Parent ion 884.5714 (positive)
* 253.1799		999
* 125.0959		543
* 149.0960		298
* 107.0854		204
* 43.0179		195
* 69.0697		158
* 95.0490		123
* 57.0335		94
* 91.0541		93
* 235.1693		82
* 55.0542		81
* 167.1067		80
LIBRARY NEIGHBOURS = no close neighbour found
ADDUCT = [M+NH4]+
NEUTRAL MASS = 866.5392
FORMULA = C47H78O14
DIAGNOSTIC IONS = 69.0697 = prenyl cation
NP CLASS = Polyketides > Polyethers
SMILES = C1(C)OC(OC2CC(C3(C)CCC4(CC(O)C(C)C(C(C)C=C(C)C(=O)C(C)CC(C)C(=O)O)O4)O3)OC3(OC(C4OC(O)(CO)C(C)CC4C)CC3C)C2C)CCC1OC
NAME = Dianemycin
MAIN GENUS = Streptomyces
INSTRUMENT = Orbitrap ID-X, MSn scans merged into one pseudo-MS2
COLLISION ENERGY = NCE 15/20/40/60 merged
